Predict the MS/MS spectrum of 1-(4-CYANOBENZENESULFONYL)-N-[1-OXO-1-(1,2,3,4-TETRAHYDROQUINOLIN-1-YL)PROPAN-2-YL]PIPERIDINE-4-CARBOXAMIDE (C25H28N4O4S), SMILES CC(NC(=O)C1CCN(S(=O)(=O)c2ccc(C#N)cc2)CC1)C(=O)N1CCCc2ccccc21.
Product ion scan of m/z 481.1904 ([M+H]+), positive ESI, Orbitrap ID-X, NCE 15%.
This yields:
DOMINANT (> 30 %) | 134.097 [C9H12N+]
INTERMEDIATE (5–30 %) | 320.108,348.103
